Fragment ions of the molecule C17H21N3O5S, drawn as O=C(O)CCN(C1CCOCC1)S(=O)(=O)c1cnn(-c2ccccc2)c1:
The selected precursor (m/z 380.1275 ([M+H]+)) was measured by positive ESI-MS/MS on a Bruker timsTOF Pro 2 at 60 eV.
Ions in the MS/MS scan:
+++, >30%: [144.0686 [C9H8N2+] 115.0548 104.0504 [C7H6N+]]
++, 5-30%: [225.0335 207.0228 145.0767 [C9H9N2+] 143.0610 [C9H7N2+] 89.0388 85.0652 [C5H9O+] 77.0393 [C6H5+]]
+, <5%: [159.0559 117.0574 [C8H7N+]]
